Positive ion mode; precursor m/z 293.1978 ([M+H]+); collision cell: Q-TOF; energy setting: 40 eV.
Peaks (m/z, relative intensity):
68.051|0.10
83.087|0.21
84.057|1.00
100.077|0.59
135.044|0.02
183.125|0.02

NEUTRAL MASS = 292.1899
PRECURSOR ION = C15H25N4O2+
FRAGMENTS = 100.077 C5H10NO+; 84.057 C3H6N3+; 83.087 C6H11+; 68.051 C4H6N+
FORMULA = C15H24N4O2
RDBE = 6
GROUPS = amide, methoxy, pyrrolidine
SMILES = COC1CC(c2nncn2C)N(C(=O)C2CCCCC2)C1
